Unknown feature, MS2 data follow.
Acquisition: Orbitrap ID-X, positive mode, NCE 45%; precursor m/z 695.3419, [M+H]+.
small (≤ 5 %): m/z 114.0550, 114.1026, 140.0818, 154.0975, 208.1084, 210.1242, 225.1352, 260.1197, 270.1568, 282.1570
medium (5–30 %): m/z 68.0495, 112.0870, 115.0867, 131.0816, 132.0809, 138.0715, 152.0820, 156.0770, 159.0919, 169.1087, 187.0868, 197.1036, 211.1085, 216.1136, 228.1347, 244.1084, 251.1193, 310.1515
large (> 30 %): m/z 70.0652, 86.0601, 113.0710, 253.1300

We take [M+H]+, so the intact neutral weighs 695.3419 - 1.0073 = 694.3346 Da.
5 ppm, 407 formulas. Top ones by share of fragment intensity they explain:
C33H51FN6O5S2 0.0 ppm, 100%
C29H48F2N6O11 -0.4 ppm, 100%
C33H43FN10O6 -0.7 ppm, 100%
While C33H43FN10O6 and C29H48F2N6O11 explain an equal share of the peaks, the assignment goes to C33H43FN10O6 (-0.7 ppm, RDBE 17).
Interpreting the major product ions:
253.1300 C11H17N4O3+, loss of C22H27FN6O3
197.1036 C8H13N4O2+, loss of C25H31FN6O4
159.0919 C10H11N2+, loss of C23H33FN8O6; tryptophan immonium
138.0715 C8H9FN+, loss of C25H35N9O6
115.0867 C5H11N2O+, loss of C28H33FN8O5
113.0710 C5H9N2O+, loss of C28H35FN8O5
112.0870 C5H10N3+, loss of C28H34FN7O6
86.0601 C4H8NO+, loss of C29H36FN9O5
70.0652 C4H8N+, loss of C29H36FN9O6; pyrrolinium (proline/pyrrolidine immonium)
Fragment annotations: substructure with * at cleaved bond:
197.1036 *C(=O)CNC(=O)C(*)CCCN=C(N)N
159.0919 *NC(*)Cc1c[nH]c2ccccc12
138.0715 *C(N)Cc1ccc(F)cc1
112.0870 *C(*)CCCN=C(N)N
The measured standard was Nemifitide (C33H43FN10O6), SMILES O=C(NCC(=O)NC(Cc1c[nH]c2ccccc12)C(N)=O)C(CCCN=C(N)N)NC(=O)C1CC(O)CN1C(=O)C(N)Cc1ccc(F)cc1.
